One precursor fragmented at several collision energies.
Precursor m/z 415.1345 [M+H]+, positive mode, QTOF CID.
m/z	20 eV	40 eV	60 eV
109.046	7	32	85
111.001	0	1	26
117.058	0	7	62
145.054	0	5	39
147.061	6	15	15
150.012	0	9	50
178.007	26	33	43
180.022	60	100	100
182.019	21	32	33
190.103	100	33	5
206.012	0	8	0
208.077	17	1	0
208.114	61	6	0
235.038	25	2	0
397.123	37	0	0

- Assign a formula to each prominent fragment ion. 397.123 C21H19ClFN4O+, 235.038 C10H8ClN4O+, 208.114 C12H15FNO+, 208.077 C11H11FNO2+, 190.103 C12H13FN+, 147.061 C10H8F+, 109.046 C7H6F+
- MolecularFormula: C21H20ClFN4O2
- SMILES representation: Clc1ccc(-n2cc(C(=O)N3CCC(O)(Cc4ccc(F)cc4)CC3)nn2)cc1
- Name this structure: 1-[1-(4-chlorophenyl)-1H-1,2,3-triazole-4-carbonyl]-4-[(4-fluorophenyl)methyl]piperidin-4-ol
